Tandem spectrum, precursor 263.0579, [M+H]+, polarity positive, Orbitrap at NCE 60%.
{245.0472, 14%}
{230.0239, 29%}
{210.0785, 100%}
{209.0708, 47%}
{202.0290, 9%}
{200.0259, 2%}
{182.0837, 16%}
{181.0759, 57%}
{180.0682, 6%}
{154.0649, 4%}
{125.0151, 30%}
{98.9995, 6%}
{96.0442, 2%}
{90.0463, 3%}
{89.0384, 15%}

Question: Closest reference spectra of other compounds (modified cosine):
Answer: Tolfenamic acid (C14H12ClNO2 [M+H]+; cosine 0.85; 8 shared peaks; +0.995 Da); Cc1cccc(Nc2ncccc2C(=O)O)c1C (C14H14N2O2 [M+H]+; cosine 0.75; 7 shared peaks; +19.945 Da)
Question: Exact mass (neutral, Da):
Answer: 262.0509
Question: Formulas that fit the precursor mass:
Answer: C13H11ClN2O2 (-1.1 ppm), C5H13Cl2FN6O (-2.2 ppm), C6H11ClN8S (-3.7 ppm), C7H11F4N2O2P (+4.6 ppm); 19 CHNOPSFCl formulas within 5 ppm
Question: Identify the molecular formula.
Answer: C13H11ClN2O2
Question: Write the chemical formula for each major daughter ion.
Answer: 230.0239 C12H7ClN2O+; 210.0785 C13H10N2O+; 209.0708 C13H9N2O+; 181.0759 C12H9N2+; 125.0151 C7H6Cl+
Question: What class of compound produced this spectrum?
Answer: Pyridines and derivatives / Pyridinecarboxylic acids and derivatives
Question: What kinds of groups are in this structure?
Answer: carboxylic acid; aniline nitrogen; benzene ring; pyridine; aryl chloride
Question: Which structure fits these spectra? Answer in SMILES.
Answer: Cc1c(Cl)cccc1Nc1ncccc1C(=O)O
Question: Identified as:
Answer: Clonixin
